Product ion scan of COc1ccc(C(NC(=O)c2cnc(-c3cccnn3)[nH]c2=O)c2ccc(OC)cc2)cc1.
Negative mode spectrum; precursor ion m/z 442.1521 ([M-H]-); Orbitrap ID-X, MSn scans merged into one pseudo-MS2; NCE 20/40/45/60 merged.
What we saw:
| m/z | rel. int. |
|---|---|
| 442.150 | 100 |
| 173.047 | 68 |
| 226.087 | 57 |
| 210.055 | 36 |
| 120.045 | 29 |
| 172.039 | 27 |
| 144.044 | 22 |
| 41.998 | 18 |
| 320.077 | 18 |
| 211.063 | 14 |
| 65.014 | 13 |
| 95.025 | 9 |
| 182.061 | 8 |
| 195.045 | 8 |
| 412.104 | 7 |
| 118.030 | 6 |
